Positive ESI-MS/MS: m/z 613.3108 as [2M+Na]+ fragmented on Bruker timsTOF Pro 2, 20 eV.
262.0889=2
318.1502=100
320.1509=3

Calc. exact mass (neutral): 295.1606. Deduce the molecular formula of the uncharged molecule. C16H25NO2S. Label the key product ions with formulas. 318.1502 C16H25NNaO2S+. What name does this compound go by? 3-methyl-N-{3-[(2-methylpropane-2-sulfinyl)methyl]phenyl}butanamide. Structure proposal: CC(C)CC(=O)Nc1cccc(CS(=O)C(C)(C)C)c1.
